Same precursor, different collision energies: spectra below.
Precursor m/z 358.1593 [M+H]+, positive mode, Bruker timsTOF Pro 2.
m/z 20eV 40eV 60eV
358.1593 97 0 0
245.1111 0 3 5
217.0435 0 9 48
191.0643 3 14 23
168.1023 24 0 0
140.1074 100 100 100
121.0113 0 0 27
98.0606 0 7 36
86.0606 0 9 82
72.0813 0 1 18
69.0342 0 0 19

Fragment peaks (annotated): 217.0435 C11H9N2OS+; 191.0643 C10H11N2S+; 168.1023 C9H14NO2+; 140.1074 C8H14NO+; 98.0606 C5H8NO+; 86.0606 C4H8NO+; 72.0813 C4H10N+; 69.0342 C4H5O+
Proposed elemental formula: C19H23N3O2S
Molecular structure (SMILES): Cc1nc(-c2ccccc2)sc1NC(=O)C(C(C)C)N1CCCC1=O
